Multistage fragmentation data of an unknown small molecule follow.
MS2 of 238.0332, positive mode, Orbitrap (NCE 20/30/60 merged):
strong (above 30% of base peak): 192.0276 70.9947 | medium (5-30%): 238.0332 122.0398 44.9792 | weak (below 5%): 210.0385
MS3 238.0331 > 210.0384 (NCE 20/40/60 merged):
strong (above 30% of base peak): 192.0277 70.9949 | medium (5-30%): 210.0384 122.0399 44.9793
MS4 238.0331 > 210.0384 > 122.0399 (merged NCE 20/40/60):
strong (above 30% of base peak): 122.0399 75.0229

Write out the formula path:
C11H9FNO2S+ -(CO)-> C10H9FNOS+
{"adduct": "[M+H]+", "formula": "C11H8FNO2S", "smiles": "O=C(O)Cc1csc(-c2ccccc2F)n1"}
